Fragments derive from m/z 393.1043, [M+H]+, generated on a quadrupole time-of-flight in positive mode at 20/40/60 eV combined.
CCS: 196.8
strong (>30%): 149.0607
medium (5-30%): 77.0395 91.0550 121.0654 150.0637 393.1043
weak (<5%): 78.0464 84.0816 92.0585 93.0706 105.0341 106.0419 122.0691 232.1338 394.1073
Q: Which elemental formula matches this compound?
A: C19H21ClN2O3S
Q: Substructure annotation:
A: amide, methoxy, benzene ring, pyrrolidine, thiophene, aryl chloride
Q: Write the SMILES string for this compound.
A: N(C(=O)c1cc(Cl)cs1)C1(C)CCN(C(=O)c2ccc(C)c(OC)c2)C1
